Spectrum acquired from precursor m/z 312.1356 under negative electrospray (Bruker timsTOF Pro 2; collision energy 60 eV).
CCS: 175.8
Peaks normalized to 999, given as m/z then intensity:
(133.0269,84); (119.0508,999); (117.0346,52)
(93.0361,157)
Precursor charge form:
[M-H]-
Which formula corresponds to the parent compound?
C17H19N3O3
Substructure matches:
amide, benzene ring, pyrazole
What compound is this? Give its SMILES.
Cn1cc(C2OCCC2NC(=O)C2COc3ccccc32)cn1
